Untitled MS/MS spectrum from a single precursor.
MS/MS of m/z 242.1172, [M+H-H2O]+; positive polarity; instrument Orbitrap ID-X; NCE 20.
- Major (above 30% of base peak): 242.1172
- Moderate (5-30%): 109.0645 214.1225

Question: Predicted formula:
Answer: C15H17NO3
Question: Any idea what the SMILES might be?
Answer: Cc1ccc(NC(=O)C2C3CCCC32)cc1C(=O)O
